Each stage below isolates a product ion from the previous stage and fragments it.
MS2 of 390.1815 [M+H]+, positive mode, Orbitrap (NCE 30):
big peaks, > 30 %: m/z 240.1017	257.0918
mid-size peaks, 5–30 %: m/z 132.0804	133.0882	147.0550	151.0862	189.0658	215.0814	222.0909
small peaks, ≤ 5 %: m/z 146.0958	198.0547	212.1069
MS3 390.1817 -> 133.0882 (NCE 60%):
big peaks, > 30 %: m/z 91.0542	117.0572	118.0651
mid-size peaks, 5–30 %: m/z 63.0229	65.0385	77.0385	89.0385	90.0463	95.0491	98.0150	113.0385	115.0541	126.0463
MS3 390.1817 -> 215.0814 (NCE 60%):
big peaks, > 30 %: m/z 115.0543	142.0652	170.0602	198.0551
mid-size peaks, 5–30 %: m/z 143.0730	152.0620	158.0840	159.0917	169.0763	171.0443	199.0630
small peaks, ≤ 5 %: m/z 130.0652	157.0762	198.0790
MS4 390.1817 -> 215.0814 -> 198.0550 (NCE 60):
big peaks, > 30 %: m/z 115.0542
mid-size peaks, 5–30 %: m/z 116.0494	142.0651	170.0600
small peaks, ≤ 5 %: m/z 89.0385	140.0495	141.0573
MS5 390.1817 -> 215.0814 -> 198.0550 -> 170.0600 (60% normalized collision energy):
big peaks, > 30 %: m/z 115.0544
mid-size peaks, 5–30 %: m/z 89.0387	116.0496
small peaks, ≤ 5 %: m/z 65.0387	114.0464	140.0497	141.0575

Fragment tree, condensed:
C23H24N3O3+ -(C14H13N2O3)-> C9H11N+
C23H24N3O3+ -(C11H13NO)-> C12H11N2O2+ -(H3N)-> C12H8NO2+ -(CO)-> C11H8NO+
formula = C23H23N3O3
smiles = c1cc(C(=O)Nc2ccc(NC(C)=O)cc2)c(CN2c3ccccc3CC2C)o1
